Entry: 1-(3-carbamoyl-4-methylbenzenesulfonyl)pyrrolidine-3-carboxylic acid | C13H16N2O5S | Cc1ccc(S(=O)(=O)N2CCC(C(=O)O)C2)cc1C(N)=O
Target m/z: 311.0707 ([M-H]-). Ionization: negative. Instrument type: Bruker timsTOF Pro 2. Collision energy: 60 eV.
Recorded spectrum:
134.0621 (100), 155.0160 (36), 170.0276 (24), 63.9626 (20), 64.9697 (15), 91.0547 (12), 198.0202 (7), 134.0268 (7), 134.0318 (5), 160.0490 (3), 107.0503 (2), 115.0416 (2), 198.0251 (2)
